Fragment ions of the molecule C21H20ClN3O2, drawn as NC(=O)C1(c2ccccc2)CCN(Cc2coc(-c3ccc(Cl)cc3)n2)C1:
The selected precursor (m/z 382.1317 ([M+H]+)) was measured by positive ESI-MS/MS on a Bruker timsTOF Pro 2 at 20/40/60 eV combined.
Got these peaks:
m/z & интенсивность & отнесение \\
101.039 & 6 & C8H5+ \\
102.047 & 16 & C8H6+ \\
137.016 & 100 &  \\
144.081 & 5 & C10H10N+ \\
145.089 & 8 & C10H11N+ \\
164.027 & 25 & C9H7ClN+ \\
192.022 & 22 & C10H7ClNO+ \\
337.111 & 17 & C20H18ClN2O+ \\
382.133 & 63 & C21H21ClN3O2+ \\
CCS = 194.7
